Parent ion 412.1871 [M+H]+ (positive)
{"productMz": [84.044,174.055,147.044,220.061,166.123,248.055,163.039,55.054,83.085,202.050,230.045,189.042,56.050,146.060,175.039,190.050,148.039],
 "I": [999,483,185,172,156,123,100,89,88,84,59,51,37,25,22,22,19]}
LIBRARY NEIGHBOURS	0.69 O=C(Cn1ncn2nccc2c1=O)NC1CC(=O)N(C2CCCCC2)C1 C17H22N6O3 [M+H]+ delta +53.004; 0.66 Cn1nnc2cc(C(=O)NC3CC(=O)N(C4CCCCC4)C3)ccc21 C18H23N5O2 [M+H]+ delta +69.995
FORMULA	C22H25N3O5
FRAGMENTS	230.045 C12H8NO4+; 202.050 C11H8NO3+; 189.042 C10H7NO3+; 174.055 C10H8NO2+; 166.123 C10H16NO+; 84.044 C4H6NO+; 83.085 C6H11+; 55.054 C4H7+
SMILES	c1(-c2ccc3c(c2)OCCO3)ocnc1C(=O)NC1CC(=O)N(C2CCCCC2)C1
INSTRUMENT	Orbitrap ID-X
COLLISION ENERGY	NCE 60
